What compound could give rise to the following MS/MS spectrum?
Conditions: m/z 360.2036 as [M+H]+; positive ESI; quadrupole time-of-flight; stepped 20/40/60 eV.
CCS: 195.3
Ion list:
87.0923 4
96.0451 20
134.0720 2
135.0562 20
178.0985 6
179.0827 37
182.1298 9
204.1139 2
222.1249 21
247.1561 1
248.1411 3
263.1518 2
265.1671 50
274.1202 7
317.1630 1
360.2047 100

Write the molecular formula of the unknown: C18H25N5O3
Propose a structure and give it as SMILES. Cc1ocnc1CN1CCN(C(=O)c2n[nH]c3c2CC(C)OC3C)CC1
